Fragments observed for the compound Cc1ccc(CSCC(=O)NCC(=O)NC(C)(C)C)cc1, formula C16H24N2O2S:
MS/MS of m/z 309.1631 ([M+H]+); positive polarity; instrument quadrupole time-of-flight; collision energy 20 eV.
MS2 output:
strong (>30%): 105.0701 [C8H9+]
medium (5-30%): 236.0744 [C12H14NO2S+] 74.0965 [C4H12N+] 131.1182 [C6H15N2O+]
weak (<5%): 253.1007 [C12H17N2O2S+]
